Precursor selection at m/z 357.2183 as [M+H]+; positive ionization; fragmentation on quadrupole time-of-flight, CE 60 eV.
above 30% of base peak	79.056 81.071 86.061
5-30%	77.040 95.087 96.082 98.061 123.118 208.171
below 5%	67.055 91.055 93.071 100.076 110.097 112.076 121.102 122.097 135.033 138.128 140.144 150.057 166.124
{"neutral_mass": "356.2100", "fragments": "208.171 C13H22NO+, 95.087 C7H11+, 86.061 C4H8NO+, 81.071 C6H9+, 79.056 C6H7+", "formula": "C21H28N2O3", "smiles": "COc1cc(C#N)ccc1OCCCC(=O)N1CCCC2CCCCC21"}
